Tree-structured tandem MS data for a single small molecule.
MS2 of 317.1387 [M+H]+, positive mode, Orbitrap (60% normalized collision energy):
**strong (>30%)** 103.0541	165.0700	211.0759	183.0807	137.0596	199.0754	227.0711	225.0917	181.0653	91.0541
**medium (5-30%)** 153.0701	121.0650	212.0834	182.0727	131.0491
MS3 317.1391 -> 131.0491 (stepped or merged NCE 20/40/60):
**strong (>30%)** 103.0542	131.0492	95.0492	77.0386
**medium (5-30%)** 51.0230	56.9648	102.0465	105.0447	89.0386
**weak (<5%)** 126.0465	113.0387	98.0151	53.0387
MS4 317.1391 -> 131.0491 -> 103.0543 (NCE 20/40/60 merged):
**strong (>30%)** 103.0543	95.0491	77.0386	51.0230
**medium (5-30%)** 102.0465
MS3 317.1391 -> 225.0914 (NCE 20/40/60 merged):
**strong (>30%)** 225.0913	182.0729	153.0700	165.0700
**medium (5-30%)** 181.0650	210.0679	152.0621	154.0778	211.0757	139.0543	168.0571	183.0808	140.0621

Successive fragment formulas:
C18H21O5+ -(C9H14O4)-> C9H7O+ -(CO)-> C8H7+
C18H21O5+ -(C3H8O3)-> C15H13O2+
Question: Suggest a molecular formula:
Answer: C18H20O5
Question: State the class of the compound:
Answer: Stilbenes
Question: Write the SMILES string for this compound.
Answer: COc1ccc(C=Cc2cc(OC)c(OC)c(OC)c2)cc1O
Question: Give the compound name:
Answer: Combretastatin A4
Question: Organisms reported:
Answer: Combretum erythrophyllum
